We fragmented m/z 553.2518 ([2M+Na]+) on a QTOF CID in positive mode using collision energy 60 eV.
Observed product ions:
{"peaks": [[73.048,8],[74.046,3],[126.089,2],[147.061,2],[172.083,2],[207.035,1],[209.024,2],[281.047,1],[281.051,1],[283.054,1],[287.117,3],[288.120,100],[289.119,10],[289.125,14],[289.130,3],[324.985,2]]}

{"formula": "C14H19NO4", "precursor_ion": "C28H38N2NaO8+", "smiles": "Cc1ccoc1C(=O)N1CCCC(CCC(=O)O)C1", "name": "3-[1-(3-methylfuran-2-carbonyl)piperidin-3-yl]propanoic acid"}
